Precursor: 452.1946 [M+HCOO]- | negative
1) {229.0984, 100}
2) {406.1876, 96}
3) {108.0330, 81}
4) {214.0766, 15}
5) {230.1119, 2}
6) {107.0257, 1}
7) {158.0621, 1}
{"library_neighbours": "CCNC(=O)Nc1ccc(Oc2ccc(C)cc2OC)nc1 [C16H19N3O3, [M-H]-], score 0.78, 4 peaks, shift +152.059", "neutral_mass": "407.1957", "formula": "C22H25N5O3", "precursor_ion": "C23H26N5O5-", "fragments": "406.1876 C22H24N5O3-, 229.0984 C13H13N2O2-", "name": "1-{[2-(dimethylamino)pyridin-3-yl]methyl}-3-[6-(2-methoxy-4-methylphenoxy)pyridin-3-yl]urea", "smiles": "COc1cc(C)ccc1Oc1ccc(NC(=O)NCc2cccnc2N(C)C)cn1", "instrument": "Bruker timsTOF Pro 2", "collision_energy": "stepped 20/40/60 eV", "ccs": "224.8"}
